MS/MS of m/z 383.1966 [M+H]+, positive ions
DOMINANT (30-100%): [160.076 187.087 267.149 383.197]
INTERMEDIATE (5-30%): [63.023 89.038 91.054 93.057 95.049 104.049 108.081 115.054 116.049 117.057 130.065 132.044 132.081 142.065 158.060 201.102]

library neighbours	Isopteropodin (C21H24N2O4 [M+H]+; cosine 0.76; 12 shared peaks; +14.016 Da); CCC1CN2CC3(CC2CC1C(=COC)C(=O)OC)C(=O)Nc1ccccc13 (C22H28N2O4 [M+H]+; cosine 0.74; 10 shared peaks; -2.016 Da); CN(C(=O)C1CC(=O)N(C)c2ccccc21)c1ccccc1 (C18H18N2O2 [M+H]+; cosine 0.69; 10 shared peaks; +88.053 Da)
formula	C22H26N2O4
np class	Alkaloids; Tryptophan alkaloids; Simple oxindole alkaloids
smiles	C=CC1CN2CCC3(C(=O)Nc4ccccc43)C2CC1C(=COC)C(=O)OC
reported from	Uncaria rhynchophylla, Uncaria sinensis, Mitragyna speciosa and 9 more
instrument	Orbitrap ID-X, MSn scans merged into one pseudo-MS2
collision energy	NCE 20/40/45/60 merged
